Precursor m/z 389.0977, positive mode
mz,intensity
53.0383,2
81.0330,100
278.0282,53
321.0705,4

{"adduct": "[M+H]+", "formula": "C19H17FN2O4S", "fragments": "321.0705 C15H14FN2O3S+, 278.0282 C13H9FNO3S+, 81.0330 C5H5O+", "groups": "amide; aniline nitrogen; sulfonamide; benzene ring; furan; aryl fluoride", "smiles": "CN(Cc1ccco1)C(=O)c1cccc(S(=O)(=O)Nc2ccccc2F)c1", "instrument": "Orbitrap ID-X", "collision_energy": "NCE 20"}
